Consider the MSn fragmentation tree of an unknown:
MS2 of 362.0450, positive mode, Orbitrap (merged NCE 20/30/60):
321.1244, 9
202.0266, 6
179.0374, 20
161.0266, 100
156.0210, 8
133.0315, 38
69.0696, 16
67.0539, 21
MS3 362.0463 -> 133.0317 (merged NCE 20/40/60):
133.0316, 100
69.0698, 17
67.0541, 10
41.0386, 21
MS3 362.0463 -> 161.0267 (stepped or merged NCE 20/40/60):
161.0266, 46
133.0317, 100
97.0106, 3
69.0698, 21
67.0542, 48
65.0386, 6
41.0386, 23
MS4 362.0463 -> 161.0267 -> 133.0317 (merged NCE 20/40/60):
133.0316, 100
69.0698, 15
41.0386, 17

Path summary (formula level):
C14H17ClNO6S+ -(C9H8ClNO4)-> C5H9O2S+
C14H17ClNO6S+ -(C8H8ClNO3)-> C6H9O3S+ -(CO)-> C5H9O2S+
{"adduct": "[M+H]+", "formula": "C14H16ClNO6S", "smiles": "Clc1cc(NC(=O)CC2CCS(=O)(=O)C2)ccc1OCC(=O)O"}
